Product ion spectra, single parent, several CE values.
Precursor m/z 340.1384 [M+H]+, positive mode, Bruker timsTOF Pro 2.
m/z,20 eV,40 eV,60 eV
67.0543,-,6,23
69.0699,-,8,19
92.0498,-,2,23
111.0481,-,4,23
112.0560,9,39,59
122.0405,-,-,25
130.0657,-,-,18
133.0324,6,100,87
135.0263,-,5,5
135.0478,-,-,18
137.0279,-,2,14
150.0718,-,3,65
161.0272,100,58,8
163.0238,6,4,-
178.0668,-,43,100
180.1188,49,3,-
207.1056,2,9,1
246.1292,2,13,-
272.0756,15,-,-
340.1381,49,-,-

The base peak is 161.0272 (C6H9O3S+) when the collision energy is low and 178.0668 (C10H9FNO+) when it is high.
1. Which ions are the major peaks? 272.0756 C12H15FNO3S+, 246.1292 C15H17FNO+, 180.1188 C11H15FN+, 178.0668 C10H9FNO+, 161.0272 C6H9O3S+, 150.0718 C9H9FN+, 135.0478 C5H11O2S+, 133.0324 C5H9O2S+
2. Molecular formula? C17H22FNO3S
3. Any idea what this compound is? N-cyclopentyl-2-(1,1-dioxo-1lambda6-thiolan-3-yl)-N-(2-fluorophenyl)acetamide
4. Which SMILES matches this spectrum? N(C(=O)CC1CCS(=O)(=O)C1)(c1ccccc1F)C1CCCC1
